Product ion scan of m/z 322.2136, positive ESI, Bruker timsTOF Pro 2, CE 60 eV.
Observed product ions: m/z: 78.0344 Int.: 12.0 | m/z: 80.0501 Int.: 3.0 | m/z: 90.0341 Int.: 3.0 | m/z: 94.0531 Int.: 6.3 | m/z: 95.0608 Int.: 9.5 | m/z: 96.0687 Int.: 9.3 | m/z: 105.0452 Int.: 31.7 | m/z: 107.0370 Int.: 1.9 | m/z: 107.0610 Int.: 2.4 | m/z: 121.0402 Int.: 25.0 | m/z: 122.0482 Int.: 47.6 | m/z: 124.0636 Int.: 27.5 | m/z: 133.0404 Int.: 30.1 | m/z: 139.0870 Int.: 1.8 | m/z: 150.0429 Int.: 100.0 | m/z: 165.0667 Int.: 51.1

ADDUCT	[M+H]+
FORMULA	C17H27N3O3
NAME	3-(6-methoxy-2-methylpyridin-3-yl)-1-[2-(2-methylpropyl)oxan-4-yl]urea
SMILES	COc1ccc(NC(=O)NC2CCOC(CC(C)C)C2)c(C)n1
